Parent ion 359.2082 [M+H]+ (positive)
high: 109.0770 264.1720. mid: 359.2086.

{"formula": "C19H26N4O3", "fragments": "264.1720 C14H22N3O2+, 109.0770 C6H9N2+", "rdbe": "9", "smiles": "COC1CC(COc2cccnc2)N(C(=O)CCc2cnn(C)c2C)C1", "instrument": "Bruker timsTOF Pro 2", "collision_energy": "stepped 20/40/60 eV", "ccs": "179.8"}
